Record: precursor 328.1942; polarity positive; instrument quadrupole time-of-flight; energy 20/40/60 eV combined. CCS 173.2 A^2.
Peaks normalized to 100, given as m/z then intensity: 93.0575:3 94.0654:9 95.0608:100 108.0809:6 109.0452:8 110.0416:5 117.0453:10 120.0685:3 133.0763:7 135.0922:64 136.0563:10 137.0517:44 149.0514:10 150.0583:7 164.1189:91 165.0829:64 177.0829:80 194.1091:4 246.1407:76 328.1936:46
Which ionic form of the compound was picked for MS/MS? [M+H]+. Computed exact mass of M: 327.1859. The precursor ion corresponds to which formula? C18H23FN5+. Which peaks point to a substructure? 109.0452 = fluorobenzyl. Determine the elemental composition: C18H22FN5. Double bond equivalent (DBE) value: 10. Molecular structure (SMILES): CCn1c(CN2CCCC2c2cnn(C)c2)nc2c(F)cccc21. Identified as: 1-ethyl-4-fluoro-2-{[2-(1-methyl-1H-pyrazol-4-yl)pyrrolidin-1-yl]methyl}-1H-1,3-benzodiazole.
